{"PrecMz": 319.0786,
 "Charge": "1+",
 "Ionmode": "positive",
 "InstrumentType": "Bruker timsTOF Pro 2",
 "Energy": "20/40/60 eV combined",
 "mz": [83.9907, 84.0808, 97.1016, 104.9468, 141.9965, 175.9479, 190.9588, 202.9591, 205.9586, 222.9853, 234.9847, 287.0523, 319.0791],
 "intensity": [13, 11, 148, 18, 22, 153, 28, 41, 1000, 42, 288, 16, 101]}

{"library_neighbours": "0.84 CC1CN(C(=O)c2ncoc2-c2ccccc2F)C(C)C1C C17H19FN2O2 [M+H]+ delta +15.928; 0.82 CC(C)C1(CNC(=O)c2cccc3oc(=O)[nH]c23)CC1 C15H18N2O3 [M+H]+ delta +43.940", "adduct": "[M+H]+", "neutral_mass": "318.0708", "formula": "C12H18N2O4S2", "smiles": "CCC1C(C)CCN1S(=O)(=O)c1csnc1C(=O)OC"}
